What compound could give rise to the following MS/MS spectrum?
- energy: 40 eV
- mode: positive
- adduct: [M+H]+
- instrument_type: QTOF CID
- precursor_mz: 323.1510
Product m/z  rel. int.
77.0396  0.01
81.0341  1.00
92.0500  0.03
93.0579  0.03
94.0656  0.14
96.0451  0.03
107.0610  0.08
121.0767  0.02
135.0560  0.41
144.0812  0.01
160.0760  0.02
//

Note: [M+H]+ assumed; M = 323.1510 - 1.0073 = 322.1437 Da.
For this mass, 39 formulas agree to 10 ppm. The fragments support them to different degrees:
C11H18N10S +0.2 ppm, 100%
C18H18N4O2 +2.3 ppm, 100%
C13H19ClN8 +5.0 ppm, 100%
The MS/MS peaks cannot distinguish C18H18N4O2 from C11H18N10S. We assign C18H18N4O2 (+2.3 ppm error, RDBE 12).
Here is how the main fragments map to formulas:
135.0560 C7H7N2O+, loss of C11H12N2O
107.0610 C6H7N2+, loss of C12H12N2O2
96.0451 C5H6NO+, loss of C13H13N3O
94.0656 C6H8N+, loss of C12H11N3O2
81.0341 C5H5O+, loss of C13H14N4O
Result: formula C18H18N4O2, SMILES C1CCc2c(C(=O)N(Cc3cccnc3)Cc3ccco3)n[nH]c21
